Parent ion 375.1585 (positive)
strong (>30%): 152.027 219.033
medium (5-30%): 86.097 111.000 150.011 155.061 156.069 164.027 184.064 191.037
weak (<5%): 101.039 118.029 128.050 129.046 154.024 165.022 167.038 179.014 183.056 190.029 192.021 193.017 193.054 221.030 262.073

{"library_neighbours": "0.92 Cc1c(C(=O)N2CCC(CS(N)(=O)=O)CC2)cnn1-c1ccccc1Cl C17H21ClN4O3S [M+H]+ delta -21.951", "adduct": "[M+H]+", "neutral_mass": "374.1510", "candidate_formulas": "C19H23ClN4O2 (+0.7 ppm), C24H22O4 (-1.6 ppm), C9H21ClF2N10O2 (+1.8 ppm), C16H26F4O3S (-7.1 ppm), C18H24F2O6 (-7.7 ppm); 98 CHNOPSFCl formulas within 10 ppm", "formula": "C19H23ClN4O2", "groups": "amide; benzene ring; piperidine; pyrazole; aryl chloride", "smiles": "Cc1c(C(=O)NC(C)C(=O)N2CCCCC2)cnn1-c1ccccc1Cl", "instrument": "Bruker timsTOF Pro 2", "collision_energy": "60 eV", "ccs": "197.3"}
